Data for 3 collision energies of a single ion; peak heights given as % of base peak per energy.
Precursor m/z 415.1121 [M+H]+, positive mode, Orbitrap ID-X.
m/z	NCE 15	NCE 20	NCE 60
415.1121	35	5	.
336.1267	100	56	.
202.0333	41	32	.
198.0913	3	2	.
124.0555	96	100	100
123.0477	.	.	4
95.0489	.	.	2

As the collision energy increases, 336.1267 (C20H17FN2O2+) gives way to 124.0555 (C7H7FN+) as the dominant ion.
FRAGMENTS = 336.1267 C20H17FN2O2+; 202.0333 C8H9FNO2S+; 124.0555 C7H7FN+
FORMULA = C21H19FN2O4S
SMILES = CS(=O)(=O)N(CC(=O)Nc1ccc(Oc2ccccc2)cc1)c1ccccc1F
